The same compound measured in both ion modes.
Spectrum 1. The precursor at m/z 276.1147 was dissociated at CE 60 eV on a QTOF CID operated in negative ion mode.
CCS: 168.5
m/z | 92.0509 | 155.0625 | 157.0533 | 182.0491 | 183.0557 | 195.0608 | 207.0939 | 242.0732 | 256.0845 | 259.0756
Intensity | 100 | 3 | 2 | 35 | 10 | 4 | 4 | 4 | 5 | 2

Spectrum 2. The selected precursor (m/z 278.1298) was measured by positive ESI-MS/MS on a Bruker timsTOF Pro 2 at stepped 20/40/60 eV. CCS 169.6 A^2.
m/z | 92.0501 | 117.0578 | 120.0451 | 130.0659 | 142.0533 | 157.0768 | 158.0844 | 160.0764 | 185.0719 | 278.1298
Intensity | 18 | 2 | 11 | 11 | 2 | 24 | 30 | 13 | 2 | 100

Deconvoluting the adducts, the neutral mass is 277.1220 from 276.1147 as [M-H]-; 277.1225 from 278.1298 as [M+H]+.
{"formula": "C17H15N3O", "fragments": "from the [M-H]- precursor, 242.0732 C16H8N3-, 92.0509 C6H6N-", "smiles": "Cc1ccc(C(=O)Nc2ccc(C)c3ncccc23)cn1", "name": "6-methyl-N-(8-methylquinolin-5-yl)pyridine-3-carboxamide"}
